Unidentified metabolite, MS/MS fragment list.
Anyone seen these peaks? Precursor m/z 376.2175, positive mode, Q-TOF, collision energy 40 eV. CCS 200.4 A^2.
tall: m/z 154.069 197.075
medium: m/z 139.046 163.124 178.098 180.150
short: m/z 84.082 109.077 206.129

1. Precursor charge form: [M+H]+
2. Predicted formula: C19H29N5OS
3. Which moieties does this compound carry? urea, piperidine, pyrazole, thiazole
4. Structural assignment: CCn1cc(C2CCN(C(=O)NCCc3csc(C(C)C)n3)CC2)cn1
